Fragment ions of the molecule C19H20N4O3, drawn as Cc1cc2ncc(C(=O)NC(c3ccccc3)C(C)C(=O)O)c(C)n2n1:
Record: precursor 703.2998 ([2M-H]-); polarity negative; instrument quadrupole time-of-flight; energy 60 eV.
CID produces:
large (over 30%): [189.078 351.147]
medium (5 to 30%): [146.072 161.061]
small (up to 5%): [277.110 117.070 73.030]
Ion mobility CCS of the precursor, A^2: 252.7
